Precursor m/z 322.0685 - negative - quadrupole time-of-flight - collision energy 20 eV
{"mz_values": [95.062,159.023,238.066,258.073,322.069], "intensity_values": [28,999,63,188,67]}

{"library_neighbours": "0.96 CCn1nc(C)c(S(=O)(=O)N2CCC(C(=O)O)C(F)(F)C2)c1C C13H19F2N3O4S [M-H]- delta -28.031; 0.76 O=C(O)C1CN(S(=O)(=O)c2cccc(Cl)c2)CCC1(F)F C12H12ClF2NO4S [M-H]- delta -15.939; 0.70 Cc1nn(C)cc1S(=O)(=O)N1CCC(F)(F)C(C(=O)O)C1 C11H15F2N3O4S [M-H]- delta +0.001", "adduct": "[M-H]-", "candidate_formulas": "C7H19Cl2N5O5 (-1.7 ppm), C11H15F2N3O4S (+2.0 ppm), C8H20Cl2FN5OS (+2.5 ppm), C8H13F4N3O6 (+5.3 ppm), C12H16F3N3S2 (+6.2 ppm); 75 CHNOPSFCl formulas within 10 ppm", "formula": "C11H15F2N3O4S", "fragments": "159.023 C5H7N2O2S-", "smiles": "C(C)n1cc(S(=O)(=O)N2CCC(C(=O)O)C(F)(F)C2)cn1"}
